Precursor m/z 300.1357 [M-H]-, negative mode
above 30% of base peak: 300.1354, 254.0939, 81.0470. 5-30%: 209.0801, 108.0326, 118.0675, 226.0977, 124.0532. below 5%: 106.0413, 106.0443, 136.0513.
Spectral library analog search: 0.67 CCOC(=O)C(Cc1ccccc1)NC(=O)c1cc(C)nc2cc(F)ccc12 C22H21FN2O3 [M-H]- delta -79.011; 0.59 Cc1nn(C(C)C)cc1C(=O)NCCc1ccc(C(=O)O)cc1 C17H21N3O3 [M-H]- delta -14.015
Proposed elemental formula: C16H19N3O3
Major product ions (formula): 254.0939 C14H12N3O2-; 209.0801 C9H11N3O3-; 81.0470 C4H5N2-
Proposed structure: CCOC(=O)C(Cc1ccccc1)NC(=O)c1cn[nH]c1C
Instrument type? Bruker timsTOF Pro 2
Collision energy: 20/40/60 eV combined
CCS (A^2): 177.8
